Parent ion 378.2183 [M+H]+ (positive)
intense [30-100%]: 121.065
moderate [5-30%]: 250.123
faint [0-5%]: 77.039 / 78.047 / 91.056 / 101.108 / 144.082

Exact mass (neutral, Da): 377.2103. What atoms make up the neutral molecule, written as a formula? C23H27N3O2. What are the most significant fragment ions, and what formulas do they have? 121.065 C8H9O+. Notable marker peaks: 121.065 = methoxybenzyl, 91.056 = benzyl/tropylium. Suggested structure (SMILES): c1(CC(=O)N2CCCN(Cc3ccc(OC)cc3)CC2)c[nH]c2ccccc12. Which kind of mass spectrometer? Bruker timsTOF Pro 2. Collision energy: 40 eV. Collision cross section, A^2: 187.3.
